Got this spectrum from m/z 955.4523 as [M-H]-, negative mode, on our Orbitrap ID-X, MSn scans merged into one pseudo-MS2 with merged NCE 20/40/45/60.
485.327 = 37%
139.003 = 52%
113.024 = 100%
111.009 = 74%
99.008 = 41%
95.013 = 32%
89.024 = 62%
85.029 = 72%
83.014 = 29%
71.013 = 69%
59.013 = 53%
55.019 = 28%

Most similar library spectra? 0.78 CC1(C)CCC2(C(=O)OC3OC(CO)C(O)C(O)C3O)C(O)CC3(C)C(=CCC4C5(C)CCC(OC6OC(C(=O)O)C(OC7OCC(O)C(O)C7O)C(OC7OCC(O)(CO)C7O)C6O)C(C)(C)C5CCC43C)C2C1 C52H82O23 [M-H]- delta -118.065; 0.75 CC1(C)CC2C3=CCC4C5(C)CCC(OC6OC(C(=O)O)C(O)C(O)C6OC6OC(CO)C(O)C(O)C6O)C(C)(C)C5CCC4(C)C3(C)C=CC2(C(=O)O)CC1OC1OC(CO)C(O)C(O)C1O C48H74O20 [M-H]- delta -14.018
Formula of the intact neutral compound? C47H72O20
Annotate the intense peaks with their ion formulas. 113.024 C5H5O3-, 111.009 C5H3O3-, 85.029 C4H5O2-
Compound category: Lipids and lipid-like molecules > Steroids and steroid derivatives
What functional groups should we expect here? carboxylic acid; ester; aldehyde; alcohol; glycoside
Output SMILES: CC1(C)CCC2(C(=O)OC3OC(CO)C(O)C(O)C3O)CCC3(C)C(=CCC4C5(C)CC(O)C(OC6OC(C(=O)O)C(O)C(OC7OCC(O)C(O)C7O)C6O)C(C)(C=O)C5CCC43C)C2C1
Common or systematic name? Celosin H
